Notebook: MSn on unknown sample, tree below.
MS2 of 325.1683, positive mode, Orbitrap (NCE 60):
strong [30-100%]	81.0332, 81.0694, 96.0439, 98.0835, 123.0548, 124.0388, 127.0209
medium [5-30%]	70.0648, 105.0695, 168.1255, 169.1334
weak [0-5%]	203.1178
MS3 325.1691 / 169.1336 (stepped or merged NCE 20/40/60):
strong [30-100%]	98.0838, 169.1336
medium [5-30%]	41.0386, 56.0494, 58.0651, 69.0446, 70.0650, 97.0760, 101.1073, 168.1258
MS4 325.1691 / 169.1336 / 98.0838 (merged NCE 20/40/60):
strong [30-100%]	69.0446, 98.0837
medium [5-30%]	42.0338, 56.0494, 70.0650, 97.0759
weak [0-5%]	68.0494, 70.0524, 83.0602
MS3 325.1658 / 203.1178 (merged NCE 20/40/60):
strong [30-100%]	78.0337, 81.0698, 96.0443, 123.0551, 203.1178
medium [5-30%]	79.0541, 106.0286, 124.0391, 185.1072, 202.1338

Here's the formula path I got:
C15H25N4O2S+, minus C6H8N2OS gives C9H17N2O+, minus C4H7O gives C5H10N2+
{"adduct": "[M+H]+", "formula": "C15H24N4O2S", "smiles": "C1CCN(C2CCOC2)CCN1C(=O)c1snnc1CCC"}
